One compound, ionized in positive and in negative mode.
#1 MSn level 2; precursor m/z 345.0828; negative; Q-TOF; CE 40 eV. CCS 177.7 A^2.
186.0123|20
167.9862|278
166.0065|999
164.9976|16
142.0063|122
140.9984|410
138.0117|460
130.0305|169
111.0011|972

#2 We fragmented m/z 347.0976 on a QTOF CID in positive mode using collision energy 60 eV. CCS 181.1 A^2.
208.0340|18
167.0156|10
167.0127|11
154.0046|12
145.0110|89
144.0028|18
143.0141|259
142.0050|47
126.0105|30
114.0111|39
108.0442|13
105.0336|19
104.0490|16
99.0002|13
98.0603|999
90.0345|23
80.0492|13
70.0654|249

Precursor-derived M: 346.0901 from 345.0828 as [M-H]-, 346.0903 from 347.0976 as [M+H]+.
1. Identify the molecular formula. C15H17ClF2N2O3
2. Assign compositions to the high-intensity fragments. from the [M-H]- precursor, 167.9862 C7H3ClNO2-; 166.0065 C8H5ClNO-; 142.0063 C6H5ClNO-; 138.0117 C7H5ClN-
3. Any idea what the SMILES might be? O=C(CC1CCCC(=O)N1)Nc1ccc(Cl)cc1OCC(F)F
